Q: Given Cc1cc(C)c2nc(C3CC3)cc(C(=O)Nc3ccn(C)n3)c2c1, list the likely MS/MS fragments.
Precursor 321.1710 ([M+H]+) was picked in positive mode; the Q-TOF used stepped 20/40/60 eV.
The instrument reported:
LARGE, > 30 %	197.120 [C14H15N+]; 321.172 [C19H21N4O+]
MEDIUM, 5–30 %	156.081 [C11H10N+]; 167.074 [C12H9N+]; 180.081 [C13H10N+]; 181.089 [C13H11N+]; 182.096 [C13H12N+]; 196.113 [C14H14N+]
SMALL, ≤ 5 %	124.051 [C5H6N3O+]; 128.062; 129.070; 155.075; 170.096 [C12H12N+]; 293.176 [C18H21N4+]; 303.161 [C19H19N4+]
